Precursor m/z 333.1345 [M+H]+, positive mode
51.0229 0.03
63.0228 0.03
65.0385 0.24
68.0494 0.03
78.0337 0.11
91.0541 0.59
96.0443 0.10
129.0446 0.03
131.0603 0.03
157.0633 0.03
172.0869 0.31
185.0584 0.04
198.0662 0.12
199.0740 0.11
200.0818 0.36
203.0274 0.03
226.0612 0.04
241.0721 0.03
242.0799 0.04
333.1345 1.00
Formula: C19H16N4O2
Precursor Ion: C19H17N4O2+
Smiles: Cn1c(C(=O)NCc2ccccc2)cc2c(=O)n3ccccc3nc21
Name: N-benzyl-1-methyl-4-oxo-1,4-dihydropyrido[1,2-a]pyrrolo[2,3-d]pyrimidine-2-carboxamide
Instrument: Orbitrap ID-X, MSn scans merged into one pseudo-MS2
Collision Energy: merged NCE 20/40/60
